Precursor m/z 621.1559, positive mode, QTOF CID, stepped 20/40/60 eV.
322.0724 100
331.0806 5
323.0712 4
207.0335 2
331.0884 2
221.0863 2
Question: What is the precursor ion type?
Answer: [2M+Na]+
Question: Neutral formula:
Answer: C13H17NO5S
Question: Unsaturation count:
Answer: 6
Question: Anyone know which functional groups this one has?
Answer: carboxylic acid, methoxy, aniline nitrogen, sulfonamide, benzene ring
Question: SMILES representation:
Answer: COCC1(S(=O)(=O)Nc2cc(C)cc(C(=O)O)c2)CC1
